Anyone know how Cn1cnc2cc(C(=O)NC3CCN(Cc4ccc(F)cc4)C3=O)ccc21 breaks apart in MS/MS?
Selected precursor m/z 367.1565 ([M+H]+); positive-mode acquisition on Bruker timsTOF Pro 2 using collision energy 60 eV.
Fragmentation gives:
# M/Z|I(rel)
202.098|0.06
159.057|0.44
131.061|1.00
116.037|0.11
109.045|0.07
104.050|0.10
90.034|0.08
77.039|0.02
CCS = 192.6
